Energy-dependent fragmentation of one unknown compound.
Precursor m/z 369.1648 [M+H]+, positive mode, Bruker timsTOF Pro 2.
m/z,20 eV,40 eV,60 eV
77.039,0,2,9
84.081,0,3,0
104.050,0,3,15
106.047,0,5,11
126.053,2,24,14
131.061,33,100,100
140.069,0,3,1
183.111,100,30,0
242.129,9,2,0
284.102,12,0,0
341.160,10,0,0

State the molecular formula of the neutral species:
C16H19F3N6O
Structure, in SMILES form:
CC1CN(C(=O)Cc2ccc(-n3cnnn3)cc2)CCN1CC(F)(F)F
